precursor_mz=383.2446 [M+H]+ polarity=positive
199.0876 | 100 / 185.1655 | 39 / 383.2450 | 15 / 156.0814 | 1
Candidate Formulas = C19H39FO2S2 (-0.6 ppm), C22H30N4O2 (+1.2 ppm), C12H31FN10OS (-3.6 ppm), C19H40ClO3P (-7.9 ppm); 42 CHNOPSFCl formulas within 10 ppm
Formula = C22H30N4O2
Fragments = 199.0876 C12H11N2O+, 185.1655 C10H21N2O+
Smiles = CC1CN(C2CCOCC2)CCN1C(=O)NCCc1ccc2ccccc2n1
Instrument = Bruker timsTOF Pro 2
Collision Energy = 20 eV
Ccs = 201.5
